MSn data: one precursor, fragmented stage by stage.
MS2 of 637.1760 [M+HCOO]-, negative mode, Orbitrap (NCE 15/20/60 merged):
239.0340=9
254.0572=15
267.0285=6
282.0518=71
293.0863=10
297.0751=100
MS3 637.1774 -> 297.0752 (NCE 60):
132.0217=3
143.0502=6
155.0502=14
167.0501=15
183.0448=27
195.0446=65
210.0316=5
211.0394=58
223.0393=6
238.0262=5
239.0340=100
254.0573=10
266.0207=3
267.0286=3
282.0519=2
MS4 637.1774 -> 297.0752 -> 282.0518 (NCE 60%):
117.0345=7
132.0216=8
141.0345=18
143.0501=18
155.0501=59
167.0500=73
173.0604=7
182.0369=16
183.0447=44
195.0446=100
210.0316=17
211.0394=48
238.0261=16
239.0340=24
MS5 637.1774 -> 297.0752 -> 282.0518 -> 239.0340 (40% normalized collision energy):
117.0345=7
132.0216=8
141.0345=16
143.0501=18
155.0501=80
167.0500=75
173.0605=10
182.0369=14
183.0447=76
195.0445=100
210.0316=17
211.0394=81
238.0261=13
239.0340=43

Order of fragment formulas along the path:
C29H33O16- -(C12H20O11)-> C17H13O5- -(CH3)-> C16H10O5- -(C2H3O)-> C14H7O4-
{"formula": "C28H32O14", "np_class": "Shikimates and Phenylpropanoids > Isoflavonoids", "smiles": "C1OC(OCC2OC(Oc3cc4occ(-c5ccc(OC)cc5)c(=O)c4cc3OC)C(O)C(O)C2O)C(O)C1(O)CO"}
